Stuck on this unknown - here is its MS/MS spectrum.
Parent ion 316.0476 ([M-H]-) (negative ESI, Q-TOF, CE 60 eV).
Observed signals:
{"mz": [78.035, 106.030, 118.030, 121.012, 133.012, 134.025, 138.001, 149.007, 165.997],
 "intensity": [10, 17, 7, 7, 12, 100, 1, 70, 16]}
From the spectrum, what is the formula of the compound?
C16H15NO2S2
Write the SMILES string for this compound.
CS(=O)c1ccc(NC(=O)C2CSc3ccccc32)cc1
